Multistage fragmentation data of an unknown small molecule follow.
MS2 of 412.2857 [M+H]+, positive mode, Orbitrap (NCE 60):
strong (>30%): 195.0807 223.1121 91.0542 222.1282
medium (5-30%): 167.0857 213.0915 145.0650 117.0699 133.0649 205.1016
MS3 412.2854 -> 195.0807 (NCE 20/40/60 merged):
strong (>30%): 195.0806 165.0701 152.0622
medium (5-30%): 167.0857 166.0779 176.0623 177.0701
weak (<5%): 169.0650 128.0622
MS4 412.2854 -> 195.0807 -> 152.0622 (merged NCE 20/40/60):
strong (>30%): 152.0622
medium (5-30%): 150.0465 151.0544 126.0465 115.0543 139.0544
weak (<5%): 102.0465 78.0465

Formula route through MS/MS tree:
C26H38NO3+ -(C12H27NO2)-> C14H11O+ -(C2H3O)-> C12H8+
FORMULA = C26H37NO3
CLASS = Benzenoids > Benzene and substituted derivatives > Diphenylmethanes
SMILES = CC(C)C(=O)Oc1ccc(CO)cc1C(CCN(C(C)C)C(C)C)c1ccccc1
NAME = Fesoterodine
